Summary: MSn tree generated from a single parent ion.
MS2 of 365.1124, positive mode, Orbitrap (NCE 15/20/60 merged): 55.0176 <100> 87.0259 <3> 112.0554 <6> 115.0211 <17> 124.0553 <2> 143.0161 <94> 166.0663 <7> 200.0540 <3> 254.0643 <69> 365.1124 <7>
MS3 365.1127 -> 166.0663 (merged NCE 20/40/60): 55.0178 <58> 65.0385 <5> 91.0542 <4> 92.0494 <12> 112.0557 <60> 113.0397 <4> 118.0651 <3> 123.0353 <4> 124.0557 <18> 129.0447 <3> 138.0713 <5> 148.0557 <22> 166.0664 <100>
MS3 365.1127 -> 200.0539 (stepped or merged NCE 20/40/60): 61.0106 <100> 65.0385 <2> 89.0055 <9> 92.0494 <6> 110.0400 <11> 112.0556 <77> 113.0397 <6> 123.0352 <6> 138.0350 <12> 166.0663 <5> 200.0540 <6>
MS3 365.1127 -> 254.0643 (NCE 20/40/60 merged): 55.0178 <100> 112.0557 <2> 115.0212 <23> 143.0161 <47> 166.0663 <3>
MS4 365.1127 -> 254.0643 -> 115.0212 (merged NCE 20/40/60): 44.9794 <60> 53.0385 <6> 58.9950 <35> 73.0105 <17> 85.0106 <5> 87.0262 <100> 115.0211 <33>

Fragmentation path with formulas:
C18H19F2N2O2S+ -(C9H10FNOS)-> C9H9FNO+
C18H19F2N2O2S+ -(C9H8FNO)-> C9H11FNOS+
C18H19F2N2O2S+ -(C6H6FN)-> C12H13FNO2S+ -(C7H6FNO)-> C5H7OS+
ADDUCT	[M+H]+
FORMULA	C18H18F2N2O2S
SMILES	O=C(CCSCCC(=O)Nc1cccc(F)c1)Nc1cccc(F)c1
